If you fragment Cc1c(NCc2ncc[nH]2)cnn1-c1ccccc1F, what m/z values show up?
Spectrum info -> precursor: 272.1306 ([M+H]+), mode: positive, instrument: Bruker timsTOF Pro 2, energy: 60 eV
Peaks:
strong (>30%): 81.0454 [C4H5N2+] 95.0304 [C6H4F+] 122.0405 136.0564 148.0568
medium (5-30%): 69.0451 [C3H5N2+] 75.0233 [C6H3+] 128.0499
Ion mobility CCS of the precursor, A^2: 163.0
